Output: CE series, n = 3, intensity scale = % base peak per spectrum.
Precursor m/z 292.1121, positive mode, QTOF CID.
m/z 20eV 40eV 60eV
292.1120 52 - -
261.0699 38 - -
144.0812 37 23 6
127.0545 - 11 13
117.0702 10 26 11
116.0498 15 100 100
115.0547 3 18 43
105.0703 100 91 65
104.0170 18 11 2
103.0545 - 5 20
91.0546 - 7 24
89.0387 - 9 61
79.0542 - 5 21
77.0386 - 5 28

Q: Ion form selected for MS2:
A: [M+H]+
Q: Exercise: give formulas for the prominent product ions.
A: 261.0699 C13H13N2O2S+; 117.0702 C9H9+; 105.0703 C8H9+; 104.0170 C3H6NOS+; 103.0545 C8H7+; 91.0546 C7H7+; 89.0387 C7H5+; 79.0542 C6H7+
Q: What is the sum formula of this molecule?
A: C14H17N3O2S
Q: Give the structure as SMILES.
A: CNC(=O)CSc1nnc(CC(C)c2ccccc2)o1
